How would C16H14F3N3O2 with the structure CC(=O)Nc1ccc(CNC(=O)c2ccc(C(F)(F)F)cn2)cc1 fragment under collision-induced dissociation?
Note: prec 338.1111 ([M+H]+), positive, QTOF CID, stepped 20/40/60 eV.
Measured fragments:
106.0655 / 100 | 148.0765 / 19 | 106.0691 / 16 | 148.0797 / 10 | 79.0548 / 8 | 338.1151 / 6 | 107.0474 / 5 | 203.0373 / 4
CCS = 189.1
